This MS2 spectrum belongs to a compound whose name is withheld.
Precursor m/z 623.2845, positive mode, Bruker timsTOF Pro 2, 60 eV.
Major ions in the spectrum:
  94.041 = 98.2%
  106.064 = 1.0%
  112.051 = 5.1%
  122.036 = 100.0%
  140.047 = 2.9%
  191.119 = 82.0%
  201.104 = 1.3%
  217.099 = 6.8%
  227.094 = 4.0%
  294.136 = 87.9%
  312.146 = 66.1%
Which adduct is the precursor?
[2M+H]+
Formula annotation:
C16H17N5O2
Structure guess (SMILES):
C1CCC(=O)N1c1ccc(NC(=O)c2nccnc2N)cc1C
Name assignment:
3-amino-N-[3-methyl-4-(2-oxopyrrolidin-1-yl)phenyl]pyrazine-2-carboxamide
